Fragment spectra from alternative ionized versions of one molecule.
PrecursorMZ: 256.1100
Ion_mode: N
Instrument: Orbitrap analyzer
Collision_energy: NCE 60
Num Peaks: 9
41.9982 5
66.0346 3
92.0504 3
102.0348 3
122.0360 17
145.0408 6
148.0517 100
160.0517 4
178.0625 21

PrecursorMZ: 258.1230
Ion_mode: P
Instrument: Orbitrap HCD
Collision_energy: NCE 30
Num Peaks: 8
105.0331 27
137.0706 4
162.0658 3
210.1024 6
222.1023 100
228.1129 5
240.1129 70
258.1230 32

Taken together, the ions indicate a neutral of 257.1173 from 256.1100 as [M-H]-; 257.1157 from 258.1230 as [M+H]+.
1. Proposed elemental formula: C14H15N3O2
2. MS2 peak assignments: from the [M-H]- precursor, 178.0625 C8H8N3O2-, 148.0517 C7H6N3O-, 145.0408 C8H5N2O-, 122.0360 C5H4N3O-, 41.9982 CNO-
3. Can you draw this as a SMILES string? O=C(Nc1cc(C2CCCO2)n[nH]1)c1ccccc1
